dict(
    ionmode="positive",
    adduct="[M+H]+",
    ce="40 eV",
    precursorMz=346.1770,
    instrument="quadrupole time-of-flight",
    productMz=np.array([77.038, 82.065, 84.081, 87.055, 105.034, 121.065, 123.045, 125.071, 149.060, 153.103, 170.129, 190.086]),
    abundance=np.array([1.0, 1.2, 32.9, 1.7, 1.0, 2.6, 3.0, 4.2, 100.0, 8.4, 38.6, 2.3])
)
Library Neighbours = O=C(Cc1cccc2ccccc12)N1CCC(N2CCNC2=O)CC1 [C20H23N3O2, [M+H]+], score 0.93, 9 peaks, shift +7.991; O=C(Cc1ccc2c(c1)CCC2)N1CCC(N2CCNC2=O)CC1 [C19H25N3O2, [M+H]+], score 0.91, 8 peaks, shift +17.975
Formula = C18H23N3O4
Precursor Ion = C18H24N3O4+
Fragments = 170.129 C8H16N3O+; 153.103 C8H13N2O+; 149.060 C9H9O2+; 125.071 C6H9N2O+; 123.045 C7H7O2+; 84.081 C5H10N+
Diagnostic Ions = 84.081 = tetrahydropyridinium (piperidine type)
Rdbe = 9
Smiles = O=C(Cc1ccc2c(c1)OCCO2)N1CCC(N2CCNC2=O)CC1
